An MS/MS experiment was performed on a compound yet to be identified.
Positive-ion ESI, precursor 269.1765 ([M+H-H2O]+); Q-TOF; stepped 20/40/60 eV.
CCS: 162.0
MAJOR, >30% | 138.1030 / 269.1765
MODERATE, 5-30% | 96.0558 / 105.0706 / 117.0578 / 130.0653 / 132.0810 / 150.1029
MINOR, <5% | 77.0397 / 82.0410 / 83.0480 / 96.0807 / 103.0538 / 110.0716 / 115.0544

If [M+H-H2O]+ is correct, the neutral compound is 269.1765 + 17.0033 = 286.1798 Da.
Entry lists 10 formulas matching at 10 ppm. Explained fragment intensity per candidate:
C16H22N4O +1.5 ppm, 93%
C13H23FN4O2 -2.5 ppm, 91%
C14H27N2O2P -4.3 ppm, 31%
Parsimony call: C16H22N4O (+1.5 ppm, RDBE 8) beats C13H23FN4O2, which covers the fragments equally but needs more heteroatom kinds.
Formulas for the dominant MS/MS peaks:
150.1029 C8H12N3+, loss of C8H9N
138.1030 C7H12N3+, loss of C9H9N
132.0810 C9H10N+, loss of C7H11N3
130.0653 C9H8N+, loss of C7H13N3
117.0578 C8H7N+, loss of C8H14N3
105.0706 C8H9+, loss of C8H12N4
96.0807 C6H10N+, loss of C10H11N3
96.0558 C4H6N3+, loss of C12H15N
83.0480 C3H5N3+, loss of C13H16N
The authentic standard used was {4-methyl-3-[({5H,6H,7H,8H,9H-[1,2,4]triazolo[4,3-a]azepin-3-yl}methyl)amino]phenyl}methanol, C16H22N4O, SMILES Cc1ccc(CO)cc1NCc1nnc2n1CCCCC2.
